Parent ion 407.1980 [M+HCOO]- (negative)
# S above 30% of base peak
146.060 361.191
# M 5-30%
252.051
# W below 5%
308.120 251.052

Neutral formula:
C23H26N2O2
Which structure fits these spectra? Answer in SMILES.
c1ccccc1C1(C)CCC(NC(=O)C2CNC(=O)c3ccccc32)CC1
Putative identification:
N-(4-methyl-4-phenylcyclohexyl)-1-oxo-1,2,3,4-tetrahydroisoquinoline-4-carboxamide
Which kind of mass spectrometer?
Bruker timsTOF Pro 2
Collision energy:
stepped 20/40/60 eV
CCS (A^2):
204.2
